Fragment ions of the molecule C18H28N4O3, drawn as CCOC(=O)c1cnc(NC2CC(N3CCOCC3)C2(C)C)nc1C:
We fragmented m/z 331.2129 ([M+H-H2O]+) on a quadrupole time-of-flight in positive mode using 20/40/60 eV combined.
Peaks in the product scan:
331.215	100	C18H27N4O2+
192.078	32	C9H10N3O2+
166.098	5	C8H12N3O+
151.051	11	C7H7N2O2+
137.072	39	C7H9N2O+
107.061	4	C6H7N2+
96.045	10	C5H6NO+
80.050	2	C5H6N+
